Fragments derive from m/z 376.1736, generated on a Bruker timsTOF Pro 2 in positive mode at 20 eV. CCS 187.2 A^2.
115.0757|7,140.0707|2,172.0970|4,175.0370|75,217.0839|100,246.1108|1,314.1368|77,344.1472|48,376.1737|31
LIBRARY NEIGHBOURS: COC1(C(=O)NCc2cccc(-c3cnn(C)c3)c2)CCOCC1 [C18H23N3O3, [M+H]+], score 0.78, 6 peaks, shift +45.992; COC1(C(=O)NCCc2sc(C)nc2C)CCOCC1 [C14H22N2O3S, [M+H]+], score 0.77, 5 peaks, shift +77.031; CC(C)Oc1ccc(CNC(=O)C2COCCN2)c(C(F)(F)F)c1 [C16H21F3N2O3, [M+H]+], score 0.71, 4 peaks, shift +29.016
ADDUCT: [M+H]+
FORMULA: C18H24F3NO4
FRAGMENTS: 344.1472 C17H21F3NO3+, 314.1368 C16H19F3NO2+, 217.0839 C11H12F3O+, 175.0370 C8H6F3O+, 172.0970 C8H14NO3+, 115.0757 C6H11O2+
GROUPS: amide, methoxy, benzene ring, trifluoromethyl
SMILES: COC1(C(=O)NCc2ccc(OC(C)C)cc2C(F)(F)F)CCOCC1
NAME: 4-methoxy-N-{[4-(propan-2-yloxy)-2-(trifluoromethyl)phenyl]methyl}oxane-4-carboxamide
